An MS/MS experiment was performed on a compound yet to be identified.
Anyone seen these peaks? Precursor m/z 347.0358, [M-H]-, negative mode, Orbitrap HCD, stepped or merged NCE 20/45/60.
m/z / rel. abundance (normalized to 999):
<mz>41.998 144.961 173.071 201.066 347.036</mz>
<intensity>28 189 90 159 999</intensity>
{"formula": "C17H14Cl2N2O2", "smiles": "c1c(C(=O)Nc2ccc(N3CCCC3=O)cc2)ccc(Cl)c1Cl"}
